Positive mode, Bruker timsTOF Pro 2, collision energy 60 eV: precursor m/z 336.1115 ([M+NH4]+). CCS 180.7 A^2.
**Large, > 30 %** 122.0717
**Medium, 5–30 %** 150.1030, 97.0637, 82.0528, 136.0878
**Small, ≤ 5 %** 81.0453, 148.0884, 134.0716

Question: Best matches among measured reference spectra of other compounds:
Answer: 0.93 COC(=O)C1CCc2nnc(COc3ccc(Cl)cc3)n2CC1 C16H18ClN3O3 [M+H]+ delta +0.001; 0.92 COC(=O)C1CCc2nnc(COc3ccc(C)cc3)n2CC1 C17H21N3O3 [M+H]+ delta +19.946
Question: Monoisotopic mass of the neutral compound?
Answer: 318.0762
Question: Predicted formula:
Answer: C12H13F3N4OS
Question: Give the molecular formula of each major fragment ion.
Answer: 122.0717 C6H8N3+; 82.0528 C4H6N2+; 81.0453 C4H5N2+
Question: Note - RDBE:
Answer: 7
Question: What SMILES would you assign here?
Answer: Cc1ncsc1C(=O)N(C)Cc1nccn1CC(F)(F)F
Question: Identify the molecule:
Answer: N,4-dimethyl-N-{[1-(2,2,2-trifluoroethyl)-1H-imidazol-2-yl]methyl}-1,3-thiazole-5-carboxamide
